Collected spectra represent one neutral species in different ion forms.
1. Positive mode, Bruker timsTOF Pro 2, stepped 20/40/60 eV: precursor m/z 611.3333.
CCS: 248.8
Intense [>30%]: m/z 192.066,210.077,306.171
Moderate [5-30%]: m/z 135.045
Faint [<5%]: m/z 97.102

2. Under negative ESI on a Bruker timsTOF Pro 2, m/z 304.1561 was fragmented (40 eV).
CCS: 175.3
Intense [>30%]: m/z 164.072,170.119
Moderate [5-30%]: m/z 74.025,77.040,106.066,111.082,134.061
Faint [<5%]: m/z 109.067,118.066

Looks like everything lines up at 305.1630 from 611.3333 as [2M+H]+, 305.1634 from 304.1561 as [M-H]- neutral.
1. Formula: C17H23NO4
2. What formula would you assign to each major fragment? from the [M-H]- precursor, 170.119 C9H16NO2-; 164.072 C9H10NO2-; 111.082 C7H11O-; 106.066 C7H8N-; 74.025 C2H4NO2-
3. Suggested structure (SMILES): CC1CCCCC1OCC(=O)NCc1cccc(C(=O)O)c1
